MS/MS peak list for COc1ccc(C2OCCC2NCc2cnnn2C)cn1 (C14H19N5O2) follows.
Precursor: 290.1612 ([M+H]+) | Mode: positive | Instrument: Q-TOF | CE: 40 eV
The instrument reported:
ABUNDANT (over 30%): 84.056 [C3H6N3+]	122.061 [C7H8NO+] | LESS ABUNDANT (5 to 30%): 94.066 [C6H8N+]	207.113 [C11H15N2O2+] | LOW ABUNDANCE (up to 5%): 140.071 [C7H10NO2+]	148.076 [C9H10NO+]	161.071 [C9H9N2O+]	178.087 [C10H12NO2+]
CCS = 158.1
